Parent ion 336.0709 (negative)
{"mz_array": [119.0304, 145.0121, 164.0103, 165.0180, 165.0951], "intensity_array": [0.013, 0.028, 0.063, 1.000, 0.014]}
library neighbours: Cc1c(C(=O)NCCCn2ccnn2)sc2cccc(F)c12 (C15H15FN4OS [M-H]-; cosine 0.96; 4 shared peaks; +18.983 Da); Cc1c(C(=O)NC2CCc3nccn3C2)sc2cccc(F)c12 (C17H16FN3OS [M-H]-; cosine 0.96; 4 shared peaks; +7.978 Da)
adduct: [M-H]-
formula: C16H16FNO4S
groups: carboxylic acid; amide; benzene ring; morpholine; thiophene; aryl fluoride
smiles: Cc1c(C(=O)N2CCOC(CC(=O)O)C2)sc2ccc(F)cc12
name: 2-[4-(5-fluoro-3-methyl-1-benzothiophene-2-carbonyl)morpholin-2-yl]acetic acid
instrument: Bruker timsTOF Pro 2
collision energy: 40 eV
ccs: 178.9
